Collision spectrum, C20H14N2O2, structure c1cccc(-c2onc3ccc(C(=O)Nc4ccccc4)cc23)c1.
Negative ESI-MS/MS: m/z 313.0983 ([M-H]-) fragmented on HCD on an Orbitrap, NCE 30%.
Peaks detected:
ion at 153.034, 4; ion at 193.053, 6 C13H7NO-; ion at 194.060, 100 C13H8NO-; ion at 196.040, 3; ion at 311.082, 11; ion at 313.098, 21 C20H13N2O2-
